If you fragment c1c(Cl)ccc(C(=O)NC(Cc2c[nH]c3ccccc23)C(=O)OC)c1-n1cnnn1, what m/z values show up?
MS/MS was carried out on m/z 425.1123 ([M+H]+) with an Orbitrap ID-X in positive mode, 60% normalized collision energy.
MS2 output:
	123.9943:42%
	130.0646:25%
	142.0647:14%
	143.0725:16%
	145.0517:19%
	160.0752:100%
	170.0596:19%
	179.0002:75%
